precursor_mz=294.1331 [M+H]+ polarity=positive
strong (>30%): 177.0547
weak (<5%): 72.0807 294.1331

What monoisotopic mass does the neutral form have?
293.1263
What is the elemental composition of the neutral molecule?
C15H19NO5
Exercise: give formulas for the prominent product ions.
177.0547 C10H9O3+
Which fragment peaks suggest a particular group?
72.0807 = valine immonium
Which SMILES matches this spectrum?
CC(C)C(NC(=O)c1ccc2c(c1)OCCCO2)C(=O)O
Instrument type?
Orbitrap ID-X
CE:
NCE 15
